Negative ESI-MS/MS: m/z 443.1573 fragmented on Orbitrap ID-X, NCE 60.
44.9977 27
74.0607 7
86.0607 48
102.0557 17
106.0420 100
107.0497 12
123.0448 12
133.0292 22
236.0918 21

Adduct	[M+HCOO]-
Formula	C20H22N4O5
Fragments	236.0918 C12H14NO4-, 133.0292 C8H5O2-, 123.0448 C7H7O2-, 107.0497 C7H7O-, 102.0557 C4H8NO2-, 86.0607 C4H8NO-, 74.0607 C3H8NO-, 44.9977 CHO2-
Class	Phenylpropanoids and polyketides > Depsides and depsidones
Smiles	CN(C)C(=O)COC(=O)Cc1ccc(OC(=O)c2ccc(N=C(N)N)cc2)cc1
Name	Camostat Mesilate
